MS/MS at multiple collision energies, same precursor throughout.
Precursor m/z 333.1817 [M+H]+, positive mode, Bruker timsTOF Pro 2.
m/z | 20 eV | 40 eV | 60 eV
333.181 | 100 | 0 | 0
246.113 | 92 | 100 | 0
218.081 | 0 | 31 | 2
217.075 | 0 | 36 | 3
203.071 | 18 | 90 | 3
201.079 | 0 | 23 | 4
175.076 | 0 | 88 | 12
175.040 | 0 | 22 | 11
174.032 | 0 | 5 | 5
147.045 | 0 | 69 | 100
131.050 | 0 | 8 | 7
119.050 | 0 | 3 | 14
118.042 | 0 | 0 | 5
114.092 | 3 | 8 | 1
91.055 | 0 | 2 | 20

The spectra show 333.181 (C18H25N2O4+) as the strongest signal at low energy, with 147.045 (C9H7O2+) taking its place at high energy.
1. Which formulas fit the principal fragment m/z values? 246.113 C14H16NO3+, 218.081 C12H12NO3+, 203.071 C12H11O3+, 201.079 C12H11NO2+, 175.076 C11H11O2+, 175.040 C10H7O3+, 147.045 C9H7O2+, 119.050 C8H7O+
2. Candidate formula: C18H24N2O4
3. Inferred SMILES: CCOc1ccc2c(c1)C=C(C(=O)NCCN1CCOCC1)CO2
